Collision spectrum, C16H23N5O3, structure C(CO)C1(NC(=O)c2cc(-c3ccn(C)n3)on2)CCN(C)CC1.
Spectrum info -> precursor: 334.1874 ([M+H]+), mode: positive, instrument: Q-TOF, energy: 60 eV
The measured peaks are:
{"productMz": [70.0666, 77.0403, 79.0555, 81.0713, 82.0663, 91.0550, 93.0711, 94.0664, 95.0620, 96.0819, 109.0408, 112.1130, 120.0563, 124.1133, 139.0876, 142.1235, 148.0510, 167.1187, 176.0464, 185.1291], "h": [6, 13, 18, 12, 6, 10, 5, 7, 5, 20, 100, 17, 14, 15, 6, 8, 10, 14, 54, 35], "ion": ["C4H8N+", "C6H5+", "C6H7+", "C6H9+", "C5H8N+", "C7H7+", "C7H9+", "C6H8N+", "", "C6H10N+", "", "C7H14N+", "C6H6N3+", "C8H14N+", "C7H11N2O+", "C8H16NO+", "C7H6N3O+", "C9H15N2O+", "C8H6N3O2+", "C9H17N2O2+"]}
